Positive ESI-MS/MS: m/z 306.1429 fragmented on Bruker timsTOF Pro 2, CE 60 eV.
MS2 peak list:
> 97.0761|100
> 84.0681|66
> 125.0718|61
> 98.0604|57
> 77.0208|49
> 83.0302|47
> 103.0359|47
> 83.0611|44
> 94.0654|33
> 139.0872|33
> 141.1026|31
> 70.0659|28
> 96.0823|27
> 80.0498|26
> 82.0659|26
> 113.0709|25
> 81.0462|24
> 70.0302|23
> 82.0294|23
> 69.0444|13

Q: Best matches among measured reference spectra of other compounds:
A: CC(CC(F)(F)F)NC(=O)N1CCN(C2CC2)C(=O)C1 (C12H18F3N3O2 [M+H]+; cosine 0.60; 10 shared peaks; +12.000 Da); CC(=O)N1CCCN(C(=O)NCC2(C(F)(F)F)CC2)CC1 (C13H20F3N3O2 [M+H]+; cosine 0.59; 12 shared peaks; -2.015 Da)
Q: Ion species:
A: [M+H]+
Q: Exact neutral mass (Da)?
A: 305.1351
Q: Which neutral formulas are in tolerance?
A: C13H18F3N3O2 (+1.7 ppm), C10H19F4N3O3 (-2.1 ppm), C18H21ClFN (+3.2 ppm), C10H20ClN7O2 (-3.5 ppm); 25 CHNOPSFCl formulas within 10 ppm
Q: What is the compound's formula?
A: C13H18F3N3O2
Q: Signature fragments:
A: 70.0659 = pyrrolinium (proline/pyrrolidine immonium)
Q: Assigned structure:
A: O=C(NC(C1CC1)C(F)(F)F)N1CCN2C(=O)CCC2C1
